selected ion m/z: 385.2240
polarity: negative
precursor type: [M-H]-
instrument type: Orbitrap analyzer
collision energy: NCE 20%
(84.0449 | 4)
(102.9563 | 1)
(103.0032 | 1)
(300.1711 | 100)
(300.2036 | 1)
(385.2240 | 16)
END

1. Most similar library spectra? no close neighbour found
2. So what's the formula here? C21H30N4O3
3. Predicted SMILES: CN(CC1CCN(C(=O)Nc2ccccc2)CC1)C(=O)CCN1CCCC1=O
